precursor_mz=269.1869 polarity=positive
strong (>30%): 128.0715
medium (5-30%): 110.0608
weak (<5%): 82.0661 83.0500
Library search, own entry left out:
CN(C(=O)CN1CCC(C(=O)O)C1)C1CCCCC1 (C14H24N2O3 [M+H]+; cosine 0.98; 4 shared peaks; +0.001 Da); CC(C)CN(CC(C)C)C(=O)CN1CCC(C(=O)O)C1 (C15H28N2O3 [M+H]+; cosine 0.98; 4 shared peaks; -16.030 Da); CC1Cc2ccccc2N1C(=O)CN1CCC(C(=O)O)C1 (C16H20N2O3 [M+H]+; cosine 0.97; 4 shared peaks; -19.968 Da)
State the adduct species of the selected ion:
[M+H]+
Candidate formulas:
C14H24N2O3 (+3.5 ppm), C12H26F2N2S (+4.3 ppm), C14H24F4 (-6.7 ppm); 9 CHNOPSFCl formulas within 10 ppm
Deduce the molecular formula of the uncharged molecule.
C14H24N2O3
Which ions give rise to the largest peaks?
128.0715 C6H10NO2+, 110.0608 C6H8NO+
RDB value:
4
Predicted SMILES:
CC1CCC(NC(=O)CN2CCC(C(=O)O)C2)CC1
MS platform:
Bruker timsTOF Pro 2
Energy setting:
40 eV
CCS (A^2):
171.9
